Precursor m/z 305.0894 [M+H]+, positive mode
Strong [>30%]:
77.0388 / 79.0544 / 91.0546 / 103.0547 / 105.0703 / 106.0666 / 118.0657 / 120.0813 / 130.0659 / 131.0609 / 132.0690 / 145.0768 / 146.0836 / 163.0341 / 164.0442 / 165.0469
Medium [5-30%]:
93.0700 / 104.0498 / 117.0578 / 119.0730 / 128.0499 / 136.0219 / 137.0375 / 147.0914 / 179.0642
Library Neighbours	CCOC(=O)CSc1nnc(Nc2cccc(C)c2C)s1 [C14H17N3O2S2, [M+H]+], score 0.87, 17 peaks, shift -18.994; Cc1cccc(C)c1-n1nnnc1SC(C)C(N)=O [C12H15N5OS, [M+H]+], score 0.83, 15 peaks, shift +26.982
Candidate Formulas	C14H16N4S2 (+1.6 ppm), C13H21ClN2S2 (-4.4 ppm), C16H14F2N2S (-8.1 ppm); 64 CHNOPSFCl formulas within 10 ppm
Formula	C14H16N4S2
Diagnostic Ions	77.0388 = phenyl
Rdbe	9
Smiles	Cc1cccc(Nc2nnc(SCCCC#N)s2)c1C
Instrument	Bruker timsTOF Pro 2
Collision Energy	60 eV
Ccs	169.3
